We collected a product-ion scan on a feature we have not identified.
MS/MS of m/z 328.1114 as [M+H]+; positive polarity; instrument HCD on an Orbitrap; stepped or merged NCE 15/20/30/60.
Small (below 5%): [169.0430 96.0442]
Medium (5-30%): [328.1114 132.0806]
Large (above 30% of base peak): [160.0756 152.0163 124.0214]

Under [M+H]+, neutral M equals 328.1114 - 1.0073 = 327.1041 Da.
Neutral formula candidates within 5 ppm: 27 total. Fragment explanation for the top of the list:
C17H17N3O2S -0.1 ppm, 100%
C8H19FN7O2PS -0.4 ppm, 100%
C14H18FN3O3S -3.6 ppm, 100%
C12H17F4N3OS +3.9 ppm, 76%
C10H14FN9OS +4.6 ppm, 100%
Parsimony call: C17H17N3O2S (-0.1 ppm, RDBE 11) beats C14H18FN3O3S, which covers the fragments equally but needs more heteroatom kinds.
Major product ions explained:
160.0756 C10H10NO+, loss of C7H8N2OS
152.0163 C7H6NOS+, loss of C10H12N2O
132.0806 C9H10N+, loss of C8H8N2O2S
124.0214 C6H6NS+, loss of C11H12N2O2
Assigned: N-[(2-oxo-1,2,3,4-tetrahydroquinolin-6-yl)methyl]-2-(pyridin-2-ylsulfanyl)acetamide / C17H17N3O2S / c1ccc(SCC(=O)NCc2ccc3c(c2)CCC(=O)N3)nc1
